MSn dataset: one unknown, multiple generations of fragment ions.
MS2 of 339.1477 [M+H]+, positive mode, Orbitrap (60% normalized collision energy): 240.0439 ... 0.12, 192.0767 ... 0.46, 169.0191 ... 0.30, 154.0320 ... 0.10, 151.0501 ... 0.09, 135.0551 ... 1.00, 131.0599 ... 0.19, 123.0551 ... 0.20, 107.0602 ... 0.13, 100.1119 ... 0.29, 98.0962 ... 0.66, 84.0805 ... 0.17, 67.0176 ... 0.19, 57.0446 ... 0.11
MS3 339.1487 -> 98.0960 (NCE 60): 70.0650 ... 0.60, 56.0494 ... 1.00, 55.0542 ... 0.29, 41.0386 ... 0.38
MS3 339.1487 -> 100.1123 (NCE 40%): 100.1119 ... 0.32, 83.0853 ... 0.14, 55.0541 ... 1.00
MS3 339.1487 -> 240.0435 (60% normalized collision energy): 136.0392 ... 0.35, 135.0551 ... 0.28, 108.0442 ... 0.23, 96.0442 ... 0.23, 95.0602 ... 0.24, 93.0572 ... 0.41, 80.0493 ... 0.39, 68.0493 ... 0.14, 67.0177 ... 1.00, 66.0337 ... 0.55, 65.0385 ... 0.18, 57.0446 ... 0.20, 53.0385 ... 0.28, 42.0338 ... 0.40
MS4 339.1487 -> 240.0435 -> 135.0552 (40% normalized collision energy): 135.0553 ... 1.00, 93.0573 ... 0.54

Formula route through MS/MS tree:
C15H23N4O3S+ -(C9H11N3O3S)-> C6H12N+
C15H23N4O3S+ -(C9H9N3O3S)-> C6H14N+
C15H23N4O3S+ -(C6H13N)-> C9H10N3O3S+
Which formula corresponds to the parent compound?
C15H22N4O3S
Please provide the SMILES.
Cc1nnc(-c2c(C)[nH]c(C)c2S(=O)(=O)N2CCCC(C)C2)o1
